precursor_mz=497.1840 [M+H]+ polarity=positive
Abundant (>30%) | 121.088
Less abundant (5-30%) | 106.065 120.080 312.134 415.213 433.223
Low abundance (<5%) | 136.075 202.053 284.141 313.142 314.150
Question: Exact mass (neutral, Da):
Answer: 496.1780
Question: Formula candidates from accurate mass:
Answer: C19H30ClF5N2O5 (+0.8 ppm), C31H23F3N2O (+1.0 ppm), C22H32ClF3N2O3S (-1.4 ppm), C25H28N4O5S (-2.7 ppm), C14H34Cl2N8O5S (+3.5 ppm); 184 CHNOPSFCl formulas within 5 ppm
Question: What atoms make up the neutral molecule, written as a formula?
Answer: C25H28N4O5S
Question: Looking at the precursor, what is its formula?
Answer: C25H29N4O5S+
Question: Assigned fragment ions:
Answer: 121.088 C8H11N+, 120.080 C8H10N+, 106.065 C7H8N+
Question: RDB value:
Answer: 14
Question: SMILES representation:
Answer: CCCc1nn2c(c1-c1ccc(OC)c(S(=O)(=O)Nc3ccc(CC)cc3)c1)NC(=O)CCC2=O
Question: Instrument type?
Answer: Orbitrap ID-X
Question: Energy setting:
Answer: 30% (normalized)
